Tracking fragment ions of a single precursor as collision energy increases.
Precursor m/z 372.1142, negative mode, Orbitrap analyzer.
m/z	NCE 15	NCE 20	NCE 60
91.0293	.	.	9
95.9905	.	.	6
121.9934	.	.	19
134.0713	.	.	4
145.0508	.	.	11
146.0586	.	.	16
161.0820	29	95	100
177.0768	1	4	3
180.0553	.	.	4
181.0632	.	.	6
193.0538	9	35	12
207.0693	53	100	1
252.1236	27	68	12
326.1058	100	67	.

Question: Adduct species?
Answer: [M+HCOO]-
Question: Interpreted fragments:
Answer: 161.0820 C8H9N4-; 145.0508 C7H5N4-
Question: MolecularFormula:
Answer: C16H17N5OS
Question: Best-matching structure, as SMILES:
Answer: c1ccccc1NC(=O)CSc1ccc2nnc(C(C)C)n2n1
